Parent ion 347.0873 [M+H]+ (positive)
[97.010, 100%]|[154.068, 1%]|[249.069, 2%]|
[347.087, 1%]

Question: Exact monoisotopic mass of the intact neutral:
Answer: 346.0810
Question: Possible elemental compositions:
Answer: C10H21ClFN4O2PS (+1.4 ppm), C17H18N2O2S2 (-2.7 ppm), C9H11F5N6O3 (-3.6 ppm); 55 CHNOPSFCl formulas within 5 ppm
Question: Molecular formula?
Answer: C17H18N2O2S2
Question: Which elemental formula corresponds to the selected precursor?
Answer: C17H19N2O2S2+
Question: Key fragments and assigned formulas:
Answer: 97.010 C5H5S+
Question: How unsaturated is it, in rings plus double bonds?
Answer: 10
Question: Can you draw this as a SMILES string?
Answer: CCCN(Cc1ccsc1)S(=O)(=O)c1cccc2cccnc12
Question: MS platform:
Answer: Orbitrap ID-X
Question: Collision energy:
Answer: NCE 30
